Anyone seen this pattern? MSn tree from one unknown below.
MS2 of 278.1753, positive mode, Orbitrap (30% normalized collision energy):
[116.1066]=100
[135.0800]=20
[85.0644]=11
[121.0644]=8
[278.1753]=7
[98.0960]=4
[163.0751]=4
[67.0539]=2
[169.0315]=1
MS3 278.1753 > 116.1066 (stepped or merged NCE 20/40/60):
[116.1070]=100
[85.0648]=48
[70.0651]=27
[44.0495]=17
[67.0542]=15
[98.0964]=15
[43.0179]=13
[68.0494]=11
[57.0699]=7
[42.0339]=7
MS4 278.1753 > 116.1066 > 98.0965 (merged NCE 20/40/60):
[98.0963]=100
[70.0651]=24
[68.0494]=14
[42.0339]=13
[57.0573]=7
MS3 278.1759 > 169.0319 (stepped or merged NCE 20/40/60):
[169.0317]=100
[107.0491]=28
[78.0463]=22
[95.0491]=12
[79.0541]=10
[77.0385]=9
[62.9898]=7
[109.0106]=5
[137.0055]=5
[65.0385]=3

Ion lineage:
C16H24NO3+ -(C10H10O2)-> C6H14NO+ -(H2O)-> C6H12N+
Adduct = [M+H]+
Formula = C16H23NO3
Smiles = COc1cccc(CCC(=O)N(C)CC2CCCO2)c1
